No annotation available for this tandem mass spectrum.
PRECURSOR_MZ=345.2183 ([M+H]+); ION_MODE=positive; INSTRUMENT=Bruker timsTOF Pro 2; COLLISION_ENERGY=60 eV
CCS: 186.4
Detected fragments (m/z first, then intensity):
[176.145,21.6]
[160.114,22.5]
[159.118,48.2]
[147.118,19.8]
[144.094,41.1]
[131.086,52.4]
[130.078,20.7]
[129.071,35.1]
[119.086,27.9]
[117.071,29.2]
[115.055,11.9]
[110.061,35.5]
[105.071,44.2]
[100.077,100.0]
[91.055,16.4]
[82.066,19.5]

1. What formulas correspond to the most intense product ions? 159.118 C12H15+; 144.094 C11H12+; 131.086 C10H11+; 129.071 C10H9+; 117.071 C9H9+; 110.061 C6H8NO+; 105.071 C8H9+; 100.077 C5H10NO+
2. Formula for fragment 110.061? C6H8NO+
3. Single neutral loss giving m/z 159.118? C8H14N2O3
4. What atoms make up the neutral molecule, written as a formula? C20H28N2O3
5. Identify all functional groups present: amide, alcohol, benzene ring, piperidine
6. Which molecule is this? 1-{3-hydroxy-3-[5-(propan-2-yl)-1,2,3,4-tetrahydroisoquinoline-2-carbonyl]piperidin-1-yl}ethan-1-one
7. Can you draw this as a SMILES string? CC(=O)N1CCCC(O)(C(=O)N2CCc3c(cccc3C(C)C)C2)C1
